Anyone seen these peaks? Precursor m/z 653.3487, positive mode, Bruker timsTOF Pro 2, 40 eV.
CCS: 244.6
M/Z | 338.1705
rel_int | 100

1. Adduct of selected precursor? [2M+Na]+
2. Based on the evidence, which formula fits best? C15H21N7O
